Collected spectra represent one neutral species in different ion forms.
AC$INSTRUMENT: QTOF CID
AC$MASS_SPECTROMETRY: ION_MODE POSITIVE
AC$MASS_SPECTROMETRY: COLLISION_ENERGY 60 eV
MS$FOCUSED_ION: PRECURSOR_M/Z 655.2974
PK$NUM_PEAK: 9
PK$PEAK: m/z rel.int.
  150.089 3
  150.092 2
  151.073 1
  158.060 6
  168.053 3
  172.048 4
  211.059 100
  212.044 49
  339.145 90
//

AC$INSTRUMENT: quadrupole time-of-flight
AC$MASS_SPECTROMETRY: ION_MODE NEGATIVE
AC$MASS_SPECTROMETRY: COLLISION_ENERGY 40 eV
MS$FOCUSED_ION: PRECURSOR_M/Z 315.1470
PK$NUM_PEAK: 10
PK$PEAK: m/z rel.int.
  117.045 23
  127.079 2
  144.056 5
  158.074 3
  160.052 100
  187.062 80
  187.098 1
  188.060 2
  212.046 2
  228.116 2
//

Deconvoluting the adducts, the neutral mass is 316.1541 from 655.2974 as [2M+Na]+; 316.1543 from 315.1470 as [M-H]-.
Which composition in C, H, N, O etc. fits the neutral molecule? C16H20N4O3. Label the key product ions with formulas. from the [M-H]- precursor, 187.062 C9H7N4O-; 144.056 C8H6N3-. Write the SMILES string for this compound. CC(C)C(C)(CC(=O)O)NC(=O)c1cc(-n2cccn2)ccn1.
